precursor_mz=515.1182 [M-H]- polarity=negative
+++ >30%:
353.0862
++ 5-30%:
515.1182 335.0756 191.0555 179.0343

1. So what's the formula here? C25H24O12
2. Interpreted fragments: 353.0862 C16H17O9-, 335.0756 C16H15O8-, 179.0343 C9H7O4-
3. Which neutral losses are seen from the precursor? C9H6O3 (a caffeoyl unit) to 353.0862
4. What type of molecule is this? Organic oxygen compounds > Organooxygen compounds > Alcohols and polyols
5. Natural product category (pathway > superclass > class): Shikimates and Phenylpropanoids; Phenylpropanoids (C6-C3)
6. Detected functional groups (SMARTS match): carboxylic acid, ester, phenol, alcohol, benzene ring
7. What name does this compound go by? Cynarin
8. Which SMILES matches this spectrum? O(C(=O)C=Cc1ccc(O)c(O)c1)C1(C(=O)O)CC(O)C(O)C(OC(=O)C=Cc2ccc(O)c(O)c2)C1
9. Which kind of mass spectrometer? Orbitrap ID-X
10. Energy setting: NCE 20%
